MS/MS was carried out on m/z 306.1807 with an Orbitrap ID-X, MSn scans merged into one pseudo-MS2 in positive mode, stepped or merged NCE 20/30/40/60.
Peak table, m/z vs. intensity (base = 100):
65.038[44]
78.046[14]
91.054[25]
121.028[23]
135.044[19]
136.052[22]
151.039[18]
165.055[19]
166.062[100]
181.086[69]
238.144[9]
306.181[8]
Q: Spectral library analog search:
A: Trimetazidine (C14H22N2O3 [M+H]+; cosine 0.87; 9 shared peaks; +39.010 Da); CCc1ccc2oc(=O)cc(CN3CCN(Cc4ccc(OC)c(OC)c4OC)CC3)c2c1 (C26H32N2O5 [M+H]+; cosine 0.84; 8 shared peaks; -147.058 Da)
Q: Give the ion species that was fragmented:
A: [M+H]+
Q: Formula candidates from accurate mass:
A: C14H25F2N3S (-1.0 ppm), C10H24N7O2P (+1.7 ppm), C16H23N3O3 (-1.7 ppm), C11H23F4N3O2 (+2.6 ppm), C9H20FN9O2 (+3.4 ppm); 8 CHNOPSFCl formulas within 5 ppm
Q: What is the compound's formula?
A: C16H23N3O3
Q: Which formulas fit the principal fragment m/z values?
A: 181.086 C10H13O3+; 166.062 C9H10O3+; 136.052 C8H8O2+; 121.028 C7H5O2+; 91.054 C7H7+
Q: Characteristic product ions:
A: 91.054 = benzyl/tropylium
Q: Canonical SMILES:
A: COc1ccc(CNCCCn2ccnc2)c(OC)c1OC
